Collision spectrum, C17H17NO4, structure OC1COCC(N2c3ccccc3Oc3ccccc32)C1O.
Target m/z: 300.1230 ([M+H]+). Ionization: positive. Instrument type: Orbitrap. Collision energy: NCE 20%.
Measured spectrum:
large (30-100%): 183.0674 300.1215
medium (5-30%): 184.0751 99.0436 222.0912 282.1125 182.0598 196.0752
